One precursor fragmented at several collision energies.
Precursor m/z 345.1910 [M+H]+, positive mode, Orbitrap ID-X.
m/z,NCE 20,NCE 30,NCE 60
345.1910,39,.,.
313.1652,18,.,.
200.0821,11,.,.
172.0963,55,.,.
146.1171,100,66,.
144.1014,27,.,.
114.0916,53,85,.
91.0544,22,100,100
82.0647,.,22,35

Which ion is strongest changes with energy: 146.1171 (C7H16NO2+) at the low end, 91.0544 (C7H7+) at the high end.
Peak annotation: 313.1652 C17H21N4O2+; 200.0821 C11H10N3O+; 172.0963 C8H14NO3+; 146.1171 C7H16NO2+; 144.1014 C7H14NO2+; 114.0916 C6H12NO+; 91.0544 C7H7+; 82.0647 C5H8N+. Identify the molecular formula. C18H24N4O3. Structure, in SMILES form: C(OC)C1CC(OC)CN1C(=O)Nc1cnn(Cc2ccccc2)c1.
